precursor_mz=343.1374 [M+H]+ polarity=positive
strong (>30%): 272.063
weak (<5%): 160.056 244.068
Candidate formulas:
C10H23N4O7P (-0.9 ppm), C7H19ClF4N8O (-1.5 ppm), C10H23FN6O2S2 (-2.0 ppm), C18H16F2N4O (+2.6 ppm); 67 CHNOPSFCl formulas within 10 ppm
Formula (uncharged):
C18H16F2N4O
Label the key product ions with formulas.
272.063 C14H8F2N3O+, 244.068 C13H8F2N3+
Connectivity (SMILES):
O=C(NCC1CC1)c1cnn2c(C(F)F)cc(-c3ccccc3)nc12
MS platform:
Bruker timsTOF Pro 2
Which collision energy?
40 eV
Collision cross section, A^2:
181.9
